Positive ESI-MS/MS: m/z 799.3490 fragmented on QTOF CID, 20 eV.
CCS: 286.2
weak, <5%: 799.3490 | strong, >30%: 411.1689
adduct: [2M+Na]+
formula: C24H24N2O3
fragments: 411.1689 C24H24N2NaO3+
